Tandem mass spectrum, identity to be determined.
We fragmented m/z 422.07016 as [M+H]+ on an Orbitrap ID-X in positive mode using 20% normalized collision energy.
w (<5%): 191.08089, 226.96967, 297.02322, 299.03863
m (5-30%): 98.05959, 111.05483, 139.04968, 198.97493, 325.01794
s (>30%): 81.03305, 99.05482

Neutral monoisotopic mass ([M+H]+): 422.07016 - 1.0073 = 421.0629 Da
The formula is C18H20BrN3O4 (-2.0 ppm, RDBE 10).
Formulas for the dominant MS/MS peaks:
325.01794 C13H14BrN2O3+, loss of C5H7NO
198.97493 C8H8BrO+, loss of C10H13N3O3
139.04968 C6H7N2O2+, loss of C12H14BrNO2
111.05483 C5H7N2O+, loss of C13H14BrNO3
99.05482 C4H7N2O+, loss of C14H14BrNO3
98.05959 C5H8NO+, loss of C13H13BrN2O3
81.03305 C5H5O+, loss of C13H16BrN3O3
Fragment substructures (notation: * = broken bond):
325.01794 *C(=O)CC(C)=NNC(=O)COc1ccc(C)cc1Br
198.97493 *COc1ccc(C)cc1Br
139.04968 *CC(=O)NN=C(C)CC(*)=O
98.05959 *NCc1ccco1
Based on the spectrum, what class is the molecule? Phenol ethers
Our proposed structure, CC(CC(=O)NCc1ccco1)=NNC(=O)COc1ccc(C)cc1Br, matches the formula C18H20BrN3O4.
